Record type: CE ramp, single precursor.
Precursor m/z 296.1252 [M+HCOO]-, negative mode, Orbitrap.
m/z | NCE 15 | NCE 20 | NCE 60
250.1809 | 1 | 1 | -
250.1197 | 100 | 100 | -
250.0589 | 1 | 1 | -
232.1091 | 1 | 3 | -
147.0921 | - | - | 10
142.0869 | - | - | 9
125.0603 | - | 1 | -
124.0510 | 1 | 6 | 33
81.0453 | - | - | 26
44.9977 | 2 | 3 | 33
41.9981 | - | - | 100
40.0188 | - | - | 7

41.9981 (CNO-) becomes the base peak at high energy, while 250.1197 (C12H16N3O3-) holds that role at low energy.
FRAGMENTS: 250.1197 C12H16N3O3-, 124.0510 C5H6N3O-, 81.0453 C4H5N2-, 44.9977 CHO2-, 41.9981 CNO-
FORMULA: C12H17N3O3
SMILES: C1CC(NC(=O)c2cc(C)[nH]n2)CCC1C(=O)O
